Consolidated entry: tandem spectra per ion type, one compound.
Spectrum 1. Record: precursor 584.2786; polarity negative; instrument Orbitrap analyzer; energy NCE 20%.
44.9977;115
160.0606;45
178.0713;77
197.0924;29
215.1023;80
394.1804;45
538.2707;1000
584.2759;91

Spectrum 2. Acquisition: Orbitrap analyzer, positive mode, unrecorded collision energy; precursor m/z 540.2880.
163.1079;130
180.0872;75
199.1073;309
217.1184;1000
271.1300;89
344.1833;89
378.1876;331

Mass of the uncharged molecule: 539.2804 from 584.2786 as [M+HCOO]-; 539.2807 from 540.2880 as [M+H]+.
What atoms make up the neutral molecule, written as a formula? C21H41N5O11. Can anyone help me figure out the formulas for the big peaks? from the [M+HCOO]- precursor, 538.2707 C21H40N5O11-, 178.0713 C6H12NO5-, 44.9977 CHO2-. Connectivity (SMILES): CNC1C(OC2OC(CO)C(N)C(O)C2O)OC2CC(N)C(OC3C(N)CC(N)C(O)C3O)OC2C1O. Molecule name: apramycin.
